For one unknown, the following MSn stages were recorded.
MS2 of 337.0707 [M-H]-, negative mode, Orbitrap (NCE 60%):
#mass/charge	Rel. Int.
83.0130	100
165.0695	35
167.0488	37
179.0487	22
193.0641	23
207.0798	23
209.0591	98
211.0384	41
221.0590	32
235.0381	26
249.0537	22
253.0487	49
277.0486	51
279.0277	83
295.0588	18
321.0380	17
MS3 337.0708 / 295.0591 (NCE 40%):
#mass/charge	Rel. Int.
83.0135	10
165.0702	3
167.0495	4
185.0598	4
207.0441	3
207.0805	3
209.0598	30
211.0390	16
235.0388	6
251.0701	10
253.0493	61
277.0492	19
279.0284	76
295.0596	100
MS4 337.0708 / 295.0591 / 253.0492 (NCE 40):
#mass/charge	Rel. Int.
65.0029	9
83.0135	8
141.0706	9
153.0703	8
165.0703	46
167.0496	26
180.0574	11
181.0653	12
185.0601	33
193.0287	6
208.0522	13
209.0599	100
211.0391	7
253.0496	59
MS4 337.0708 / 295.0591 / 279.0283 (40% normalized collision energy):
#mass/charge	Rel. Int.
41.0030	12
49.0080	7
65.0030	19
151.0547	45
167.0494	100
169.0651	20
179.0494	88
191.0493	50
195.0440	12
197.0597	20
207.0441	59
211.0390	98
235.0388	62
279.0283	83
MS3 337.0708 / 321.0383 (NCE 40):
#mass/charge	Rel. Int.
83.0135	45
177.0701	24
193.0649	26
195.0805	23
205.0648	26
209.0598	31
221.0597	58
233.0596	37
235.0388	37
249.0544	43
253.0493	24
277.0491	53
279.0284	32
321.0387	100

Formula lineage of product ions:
C19H13O6-, minus C2H2O gives C17H11O5-, minus C2H2O gives C15H9O4-
C19H13O6-, minus C2H2O gives C17H11O5-, minus CH4 gives C16H7O5-
C19H13O6-, minus CH4 gives C18H9O6-
So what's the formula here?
C19H14O6
Candidate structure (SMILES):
O=C(C)c1c(O)c(C(C)=O)c(O)c2c(-c3ccccc3)cc(=O)oc12
